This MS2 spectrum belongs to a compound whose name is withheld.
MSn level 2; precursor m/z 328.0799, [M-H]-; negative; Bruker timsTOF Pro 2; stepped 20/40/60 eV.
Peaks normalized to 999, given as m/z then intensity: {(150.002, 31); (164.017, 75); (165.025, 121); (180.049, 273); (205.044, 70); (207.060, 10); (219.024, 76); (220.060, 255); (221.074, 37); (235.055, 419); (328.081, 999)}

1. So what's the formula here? C13H19N3O3S2
2. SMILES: C(C)(C)(C)c1cc2c(=O)[nH]c(CS(=O)(=O)N(C)C)nc2s1
